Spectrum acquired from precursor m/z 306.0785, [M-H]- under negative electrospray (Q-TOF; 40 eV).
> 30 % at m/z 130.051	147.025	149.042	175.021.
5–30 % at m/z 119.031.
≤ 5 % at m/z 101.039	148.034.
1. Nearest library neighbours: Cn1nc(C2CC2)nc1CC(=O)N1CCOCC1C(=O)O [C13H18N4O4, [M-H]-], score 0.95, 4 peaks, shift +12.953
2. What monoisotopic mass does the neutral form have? 307.0856
3. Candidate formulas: C15H14FNO5 (+0.6 ppm), C9H16F3NO7 (-6.9 ppm), C19H14FNS (+8.7 ppm), C10H18Cl2F3N3 (+9.1 ppm); 52 CHNOPSFCl formulas within 10 ppm
4. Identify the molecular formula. C15H14FNO5
5. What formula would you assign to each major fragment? 175.021 C10H4FO2-; 149.042 C9H6FO-; 130.051 C5H8NO3-
6. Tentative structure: C(=O)(Cc1coc2cc(F)ccc12)N1CCOCC1C(=O)O
7. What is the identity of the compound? 4-[2-(6-fluoro-1-benzofuran-3-yl)acetyl]morpholine-3-carboxylic acid
